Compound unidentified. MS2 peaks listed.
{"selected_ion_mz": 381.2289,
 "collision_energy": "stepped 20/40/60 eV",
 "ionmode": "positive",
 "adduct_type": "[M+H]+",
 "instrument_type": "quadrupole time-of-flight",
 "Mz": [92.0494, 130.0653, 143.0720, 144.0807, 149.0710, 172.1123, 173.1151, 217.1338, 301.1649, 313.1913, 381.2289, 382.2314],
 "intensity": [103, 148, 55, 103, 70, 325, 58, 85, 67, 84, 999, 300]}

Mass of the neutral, [M+H]+ basis: 381.2289 - 1.0073 = 380.2216 Da
43 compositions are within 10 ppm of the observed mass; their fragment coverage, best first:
C22H28N4O2 +1.0 ppm, 70%
C17H29ClN8 +3.3 ppm, 70%
C15H25FN10O +5.1 ppm, 69%
Although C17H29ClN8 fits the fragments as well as C22H28N4O2 does, the formula is C22H28N4O2 (+1.0 ppm, RDBE 11).
Can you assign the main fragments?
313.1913 C19H25N2O2+, loss of C3H4N2
301.1649 C16H21N4O2+, loss of C6H8
217.1338 C13H17N2O+, loss of C9H12N2O
172.1123 C12H14N+, loss of C10H15N3O2
149.0710 C8H9N2O+, loss of C14H20N2O
144.0807 C10H10N+, loss of C12H19N3O2
143.0720 C10H9N+, loss of C12H20N3O2
130.0653 C9H8N+, loss of C13H21N3O2
92.0494 C6H6N+, loss of C16H23N3O2
Fragment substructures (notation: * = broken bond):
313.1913 *CC1CC(O)C(NC(=O)C2(c3cccnc3)CC3(CCC3)C2)C1
301.1649 *C(*)(C(=O)NC1CC(Cn2ccnc2)CC1O)c1cccnc1
217.1338 *NC(=O)C1(c2cccnc2)CC2(CCC2)C1
172.1123 *C1(c2cccnc2)CC2(CCC2)C1
Formula C22H28N4O2 - structure O=C(NC1CC(Cn2ccnc2)CC1O)C1(c2cccnc2)CC2(CCC2)C1.
Any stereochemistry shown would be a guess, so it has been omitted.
